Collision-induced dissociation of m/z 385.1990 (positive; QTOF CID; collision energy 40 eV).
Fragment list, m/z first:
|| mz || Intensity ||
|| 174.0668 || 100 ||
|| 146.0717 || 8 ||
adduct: [M+H]+
candidate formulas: C19H24N6O3 (+1.9 ppm), C16H28N6O3S (-6.9 ppm), C19H26F6O (+7.6 ppm); 76 CHNOPSFCl formulas within 10 ppm
formula: C19H24N6O3
smiles: Cc1nn(C)c2ncc(C(=O)NCCCN3C(=O)NC4(CCCC4)C3=O)cc12
name: N-(3-{2,4-dioxo-1,3-diazaspiro[4.4]nonan-3-yl}propyl)-1,3-dimethyl-1H-pyrazolo[3,4-b]pyridine-5-carboxamide
